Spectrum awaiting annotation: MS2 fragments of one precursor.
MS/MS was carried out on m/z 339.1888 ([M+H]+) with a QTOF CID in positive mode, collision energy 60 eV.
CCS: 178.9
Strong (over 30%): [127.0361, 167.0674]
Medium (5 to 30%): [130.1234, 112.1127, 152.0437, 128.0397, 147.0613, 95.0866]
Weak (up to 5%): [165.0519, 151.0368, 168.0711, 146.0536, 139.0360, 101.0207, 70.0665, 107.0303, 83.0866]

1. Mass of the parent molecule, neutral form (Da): 338.1806
2. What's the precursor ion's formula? C18H25F2N2O2+
3. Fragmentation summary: 167.0674 C10H9F2+, 130.1234 C7H16NO+, 127.0361 C7H5F2+
4. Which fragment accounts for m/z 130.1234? C7H16NO+
5. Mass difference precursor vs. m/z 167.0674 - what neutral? C8H16N2O2
6. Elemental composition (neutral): C18H24F2N2O2
7. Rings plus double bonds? 7
8. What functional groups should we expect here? alcohol, urea, benzene ring, piperidine, aryl fluoride
9. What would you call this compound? N-[(1R)-5,7-difluoro-1,2,3,4-tetrahydronaphthalen-1-yl]-3-(hydroxymethyl)-5-methylpiperidine-1-carboxamide
10. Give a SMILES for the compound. CC1CC(CO)CN(C(=O)NC2CCCc3c(F)cc(F)cc32)C1
